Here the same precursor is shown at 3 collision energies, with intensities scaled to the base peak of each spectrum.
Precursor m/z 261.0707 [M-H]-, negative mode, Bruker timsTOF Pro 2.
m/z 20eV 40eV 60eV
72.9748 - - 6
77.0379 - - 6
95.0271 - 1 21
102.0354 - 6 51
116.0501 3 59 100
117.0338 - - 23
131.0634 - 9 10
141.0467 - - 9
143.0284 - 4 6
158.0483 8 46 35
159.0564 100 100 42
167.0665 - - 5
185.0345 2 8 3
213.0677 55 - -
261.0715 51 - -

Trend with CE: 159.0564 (C9H7N2O-) dominant early, 116.0501 (C8H6N-) dominant late.
Q: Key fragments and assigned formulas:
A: 213.0677 C12H9N2O2-; 159.0564 C9H7N2O-; 158.0483 C9H6N2O-; 116.0501 C8H6N-
Q: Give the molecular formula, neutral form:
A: C13H14N2O2S
Q: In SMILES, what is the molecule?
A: S(C)CCC(=O)Nc1nc(-c2ccccc2)co1
